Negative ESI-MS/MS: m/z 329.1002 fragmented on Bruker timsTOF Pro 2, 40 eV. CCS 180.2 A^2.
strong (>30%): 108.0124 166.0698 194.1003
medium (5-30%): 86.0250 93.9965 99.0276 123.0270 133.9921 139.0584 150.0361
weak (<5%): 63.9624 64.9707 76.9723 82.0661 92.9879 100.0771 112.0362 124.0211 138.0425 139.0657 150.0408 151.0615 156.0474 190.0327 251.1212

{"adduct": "[M-H]-", "formula": "C14H22N2O3S2", "smiles": "CNS(=O)(=O)CC(=O)N(Cc1cc2c(s1)CCC2)C(C)C"}
